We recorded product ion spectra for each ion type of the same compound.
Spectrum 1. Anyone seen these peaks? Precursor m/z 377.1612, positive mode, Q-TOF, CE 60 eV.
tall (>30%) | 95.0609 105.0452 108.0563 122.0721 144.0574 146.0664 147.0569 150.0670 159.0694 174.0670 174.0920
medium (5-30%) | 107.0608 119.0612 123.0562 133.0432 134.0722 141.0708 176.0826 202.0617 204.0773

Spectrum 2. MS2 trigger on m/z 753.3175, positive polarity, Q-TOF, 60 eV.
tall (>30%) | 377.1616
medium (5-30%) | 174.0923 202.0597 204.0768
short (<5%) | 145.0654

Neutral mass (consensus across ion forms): 376.1539 from 377.1612 as [M+H]+, 376.1551 from 753.3175 as [2M+H]+
1. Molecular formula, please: C21H20N4O3
2. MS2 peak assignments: from the [2M+H]+ precursor, 377.1616 C21H21N4O3+; 204.0768 C10H10N3O2+; 202.0597 C10H8N3O2+; 174.0923 C11H12NO+
3. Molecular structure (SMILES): Cn1cc(-n2cc(C(=O)N3Cc4ccc(O)cc4C4(CC4)C3)ccc2=O)cn1
